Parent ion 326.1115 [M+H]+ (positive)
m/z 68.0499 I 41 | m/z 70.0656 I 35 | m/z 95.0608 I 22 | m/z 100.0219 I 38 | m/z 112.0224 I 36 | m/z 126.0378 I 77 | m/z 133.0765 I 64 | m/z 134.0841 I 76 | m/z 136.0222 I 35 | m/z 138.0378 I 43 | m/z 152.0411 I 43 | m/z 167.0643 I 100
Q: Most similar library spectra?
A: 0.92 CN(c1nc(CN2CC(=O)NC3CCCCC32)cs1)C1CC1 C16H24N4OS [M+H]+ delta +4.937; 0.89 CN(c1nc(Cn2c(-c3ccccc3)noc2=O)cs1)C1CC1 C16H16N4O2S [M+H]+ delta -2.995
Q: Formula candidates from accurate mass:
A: C20H17ClFN (+2.7 ppm), C13H19N5OS2 (+3.4 ppm), C10H17F2N5O3S (+6.8 ppm); 60 CHNOPSFCl formulas within 10 ppm
Q: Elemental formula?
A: C13H19N5OS2
Q: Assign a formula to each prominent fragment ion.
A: 167.0643 C8H11N2S+, 152.0411 C7H8N2S+, 138.0378 C7H8NS+
Q: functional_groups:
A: thioether; thiazole
Q: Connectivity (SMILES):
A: CCCn1c(O)nnc1SCc1csc(N(C)C2CC2)n1
Q: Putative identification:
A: 5-[({2-[cyclopropyl(methyl)amino]-1,3-thiazol-4-yl}methyl)sulfanyl]-4-propyl-4H-1,2,4-triazol-3-ol
Q: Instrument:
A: Bruker timsTOF Pro 2
Q: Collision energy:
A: 40 eV
Q: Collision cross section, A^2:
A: 174.6
